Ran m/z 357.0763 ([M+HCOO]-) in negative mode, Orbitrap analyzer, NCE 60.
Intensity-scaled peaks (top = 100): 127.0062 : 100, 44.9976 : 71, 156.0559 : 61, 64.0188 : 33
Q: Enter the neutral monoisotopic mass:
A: 312.0778
Q: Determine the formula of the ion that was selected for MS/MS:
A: C17H14ClN4O3-
Q: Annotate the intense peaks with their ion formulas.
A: 64.0188 C4H2N-
Q: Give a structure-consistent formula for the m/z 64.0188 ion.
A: C4H2N-
Q: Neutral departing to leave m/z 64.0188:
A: C13H12ClN3O3
Q: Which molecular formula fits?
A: C16H13ClN4O
Q: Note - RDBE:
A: 12
Q: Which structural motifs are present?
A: amide; benzene ring; pyridine; pyrazole; aryl chloride
Q: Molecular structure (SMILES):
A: Cc1c(C(=O)Nc2ccccc2)cnn1-c1cccnc1Cl
